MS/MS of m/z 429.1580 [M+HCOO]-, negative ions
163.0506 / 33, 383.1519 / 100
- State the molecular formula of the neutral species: C20H21FN4O3
- Assign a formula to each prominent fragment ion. 383.1519 C20H20FN4O3-; 163.0506 C8H7N2O2-
- List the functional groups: aniline nitrogen, urea, benzene ring, pyrrolidine, aryl fluoride
- Structure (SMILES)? Cn1c(=O)oc2cc(NC(=O)NCC3CCN(c4ccc(F)cc4)C3)ccc21
- Instrument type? Orbitrap ID-X
- Energy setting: NCE 15%
